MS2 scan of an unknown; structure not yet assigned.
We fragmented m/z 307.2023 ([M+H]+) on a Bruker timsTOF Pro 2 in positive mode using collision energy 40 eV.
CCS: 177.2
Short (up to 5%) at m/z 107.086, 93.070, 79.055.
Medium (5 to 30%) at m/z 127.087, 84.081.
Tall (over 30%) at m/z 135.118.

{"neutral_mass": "306.1943", "formula": "C17H26N2O3", "smiles": "C12CC3CC(C1)CC(C(=O)OCC1CCCN1C(N)=O)(C3)C2"}
